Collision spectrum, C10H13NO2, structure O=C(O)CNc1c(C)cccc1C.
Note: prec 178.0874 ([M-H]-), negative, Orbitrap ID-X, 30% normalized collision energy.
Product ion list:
106.0658 4 C7H8N-
116.0503 6 C8H6N-
130.0658 32 C9H8N-
132.0815 34 C9H10N-
134.0971 100 C9H12N-
178.0870 99 C10H12NO2-
